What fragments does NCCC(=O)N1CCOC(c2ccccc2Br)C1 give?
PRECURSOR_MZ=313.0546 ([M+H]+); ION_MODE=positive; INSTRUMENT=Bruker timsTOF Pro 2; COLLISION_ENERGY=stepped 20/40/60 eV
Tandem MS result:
strong (>30%): 242.0185 296.0286 313.0553
medium (5-30%): 118.0670 119.0740 130.0658 224.0083 284.0287
